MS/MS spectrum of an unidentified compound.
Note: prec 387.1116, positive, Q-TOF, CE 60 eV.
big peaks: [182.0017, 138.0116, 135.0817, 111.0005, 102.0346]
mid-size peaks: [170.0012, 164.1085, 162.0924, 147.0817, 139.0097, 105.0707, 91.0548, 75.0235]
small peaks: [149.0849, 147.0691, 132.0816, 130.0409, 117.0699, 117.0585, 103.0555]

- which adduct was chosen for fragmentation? [M+H]+
- Assigned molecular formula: C20H19ClN2O4
- What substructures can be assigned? amide; methoxy; benzene ring; aryl chloride
- Report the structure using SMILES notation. COc1ccc2c(c1)CN(C(=O)CCn1c(=O)oc3cc(Cl)ccc31)CC2
